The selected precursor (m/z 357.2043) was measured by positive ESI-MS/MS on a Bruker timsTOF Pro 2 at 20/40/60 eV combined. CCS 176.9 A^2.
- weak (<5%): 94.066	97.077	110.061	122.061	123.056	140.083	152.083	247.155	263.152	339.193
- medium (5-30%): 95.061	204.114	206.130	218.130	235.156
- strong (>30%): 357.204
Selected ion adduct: [M+H]+
What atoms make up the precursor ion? C18H25N6O2+
Exercise: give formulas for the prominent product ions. 235.156 C12H19N4O+, 218.130 C12H16N3O+, 206.130 C11H16N3O+, 204.114 C11H14N3O+, 95.061 C5H7N2+
Which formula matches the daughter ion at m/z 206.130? C11H16N3O+
Lost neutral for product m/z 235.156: C6H6N2O
Give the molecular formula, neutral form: C18H24N6O2
Report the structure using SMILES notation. Cc1ccnn1CC(=O)N1CCC(c2cc(O)nc(N3CCCC3)n2)C1
